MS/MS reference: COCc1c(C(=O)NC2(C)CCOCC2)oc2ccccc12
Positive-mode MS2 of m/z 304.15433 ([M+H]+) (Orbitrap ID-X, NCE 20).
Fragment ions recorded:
strong (>30%): 174.05493 272.12811
weak (<5%): 97.06471
